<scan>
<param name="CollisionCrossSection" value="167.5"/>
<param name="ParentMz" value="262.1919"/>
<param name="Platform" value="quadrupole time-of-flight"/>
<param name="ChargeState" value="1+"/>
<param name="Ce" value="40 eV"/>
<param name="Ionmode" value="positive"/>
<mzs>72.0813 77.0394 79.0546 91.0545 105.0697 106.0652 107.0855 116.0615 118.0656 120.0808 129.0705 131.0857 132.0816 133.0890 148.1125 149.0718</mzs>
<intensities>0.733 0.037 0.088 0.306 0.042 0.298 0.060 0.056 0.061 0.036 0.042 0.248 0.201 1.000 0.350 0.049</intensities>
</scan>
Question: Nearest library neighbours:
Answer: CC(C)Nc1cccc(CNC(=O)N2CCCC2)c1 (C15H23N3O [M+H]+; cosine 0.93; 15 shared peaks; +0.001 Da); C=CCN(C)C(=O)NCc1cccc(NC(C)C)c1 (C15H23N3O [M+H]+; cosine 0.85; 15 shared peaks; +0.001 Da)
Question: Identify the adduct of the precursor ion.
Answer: [M+H]+
Question: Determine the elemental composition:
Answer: C15H23N3O
Question: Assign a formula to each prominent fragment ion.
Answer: 148.1125 C10H14N+; 133.0890 C9H11N+; 132.0816 C9H10N+; 131.0857 C10H11+; 106.0652 C7H8N+; 91.0545 C7H7+; 79.0546 C6H7+; 72.0813 C4H10N+
Question: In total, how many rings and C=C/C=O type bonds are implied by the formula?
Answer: 6
Question: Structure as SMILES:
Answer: CC(C)Nc1cccc(CNC(=O)N(C)C2CC2)c1
